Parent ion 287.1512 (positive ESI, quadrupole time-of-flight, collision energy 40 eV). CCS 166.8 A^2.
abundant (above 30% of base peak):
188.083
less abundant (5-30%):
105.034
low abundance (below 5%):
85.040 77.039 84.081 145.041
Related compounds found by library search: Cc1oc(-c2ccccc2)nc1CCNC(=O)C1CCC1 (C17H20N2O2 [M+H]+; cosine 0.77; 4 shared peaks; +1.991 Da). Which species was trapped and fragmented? [M+H]+. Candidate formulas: C7H20ClFN8O (+2.3 ppm), C14H23ClN2O2 (-3.1 ppm), C15H18N4O2 (+3.3 ppm); 22 CHNOPSFCl formulas within 10 ppm. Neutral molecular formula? C15H18N4O2. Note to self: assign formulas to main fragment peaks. 188.083 C10H10N3O+, 85.040 C3H5N2O+, 77.039 C6H5+. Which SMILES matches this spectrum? CN(CC(=O)N1CCCC1)c1noc(-c2ccccc2)n1.
